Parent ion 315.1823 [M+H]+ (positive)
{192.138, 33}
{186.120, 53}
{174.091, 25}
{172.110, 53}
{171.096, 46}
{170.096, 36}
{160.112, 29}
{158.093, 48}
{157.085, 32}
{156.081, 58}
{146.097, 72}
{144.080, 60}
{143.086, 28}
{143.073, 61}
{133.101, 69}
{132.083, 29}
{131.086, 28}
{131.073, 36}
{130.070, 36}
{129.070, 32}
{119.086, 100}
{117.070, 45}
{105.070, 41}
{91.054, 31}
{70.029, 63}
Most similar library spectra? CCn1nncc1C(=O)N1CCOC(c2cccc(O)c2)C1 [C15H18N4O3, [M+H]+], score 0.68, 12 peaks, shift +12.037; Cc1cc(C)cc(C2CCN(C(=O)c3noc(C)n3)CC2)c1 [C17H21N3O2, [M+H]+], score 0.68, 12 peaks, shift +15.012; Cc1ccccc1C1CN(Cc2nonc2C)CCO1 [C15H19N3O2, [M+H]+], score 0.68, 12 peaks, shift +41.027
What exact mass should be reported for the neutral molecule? 314.1743
MolecularFormula: C17H22N4O2
For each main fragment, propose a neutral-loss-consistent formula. 156.081 C11H10N+; 146.097 C10H12N+; 144.080 C10H10N+; 143.073 C10H9N+; 133.101 C10H13+; 119.086 C9H11+; 117.070 C9H9+; 70.029 C3H4NO+
Unsaturation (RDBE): 9
Structure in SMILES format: O1CCN(C(=O)c2cnnn2CC)CC1c1ccc(CC)cc1
Instrument: Bruker timsTOF Pro 2
Collision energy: 40 eV
Collision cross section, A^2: 177.6
